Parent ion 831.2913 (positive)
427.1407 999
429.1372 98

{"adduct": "[2M+Na]+", "formula": "C21H25ClN2O4", "precursor_ion": "C42H50Cl2N4NaO8+", "instrument": "Bruker timsTOF Pro 2", "collision_energy": "40 eV", "ccs": "282.3"}
